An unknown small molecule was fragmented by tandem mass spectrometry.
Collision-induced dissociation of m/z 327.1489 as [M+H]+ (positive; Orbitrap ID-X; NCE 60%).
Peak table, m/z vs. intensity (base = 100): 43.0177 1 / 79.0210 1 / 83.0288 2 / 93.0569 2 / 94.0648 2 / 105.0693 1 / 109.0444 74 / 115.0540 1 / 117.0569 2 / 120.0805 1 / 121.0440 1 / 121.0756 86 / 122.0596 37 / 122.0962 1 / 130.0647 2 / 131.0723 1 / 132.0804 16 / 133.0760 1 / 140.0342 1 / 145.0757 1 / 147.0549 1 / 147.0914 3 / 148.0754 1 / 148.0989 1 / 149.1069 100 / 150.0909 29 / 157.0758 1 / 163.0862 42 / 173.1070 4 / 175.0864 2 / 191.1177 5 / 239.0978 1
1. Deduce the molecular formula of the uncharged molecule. C19H19FN2O2
2. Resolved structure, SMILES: CC(=O)Nc1cccc2c1CCCN2C(=O)Cc1cccc(F)c1
